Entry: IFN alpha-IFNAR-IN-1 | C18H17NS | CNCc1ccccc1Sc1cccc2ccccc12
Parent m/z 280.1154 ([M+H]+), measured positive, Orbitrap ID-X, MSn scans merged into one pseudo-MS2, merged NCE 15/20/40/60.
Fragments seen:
89.0382  4% C7H5+ | 115.0540  18% | 121.0105  4% C7H5S+ | 171.0264  6% | 187.0543  9% | 189.0698  10% | 202.0777  7% | 211.0544  5% | 213.0700  23% | 214.0778  4% | 215.0856  67% | 216.0935  29% | 234.0501  6% C16H10S+ | 247.0577  100% C17H11S+ | 249.0733  85% C17H13S+ | 280.1160  11% C18H18NS+
